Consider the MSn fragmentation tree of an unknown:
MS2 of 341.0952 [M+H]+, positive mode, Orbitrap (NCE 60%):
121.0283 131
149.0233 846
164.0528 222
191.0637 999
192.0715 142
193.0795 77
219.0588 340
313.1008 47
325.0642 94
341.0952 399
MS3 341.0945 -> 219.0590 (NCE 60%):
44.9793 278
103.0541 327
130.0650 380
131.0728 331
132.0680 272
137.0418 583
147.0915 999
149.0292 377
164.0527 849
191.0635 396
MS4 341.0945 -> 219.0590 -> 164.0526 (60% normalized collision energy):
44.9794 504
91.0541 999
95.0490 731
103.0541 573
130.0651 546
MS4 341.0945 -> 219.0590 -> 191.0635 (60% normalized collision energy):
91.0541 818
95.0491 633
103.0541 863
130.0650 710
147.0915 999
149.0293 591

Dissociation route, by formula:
C18H17N2O3S+ -(C7H6O2)-> C11H11N2OS+ -(C2HNO)-> C9H10NS+
C18H17N2O3S+ -(C7H6O2)-> C11H11N2OS+ -(CO)-> C10H11N2S+
1. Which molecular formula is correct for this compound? C18H16N2O3S
2. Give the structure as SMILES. c1(C(=O)c2sc3nc(C)c(C)c(C)c3c2N)ccc2c(c1)OCO2
